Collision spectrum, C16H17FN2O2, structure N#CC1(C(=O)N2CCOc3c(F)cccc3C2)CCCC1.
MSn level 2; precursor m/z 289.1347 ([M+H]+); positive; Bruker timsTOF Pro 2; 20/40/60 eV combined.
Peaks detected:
67.0546 134
94.0655 112
123.0557 24
138.0916 40
165.1028 999
289.1364 26
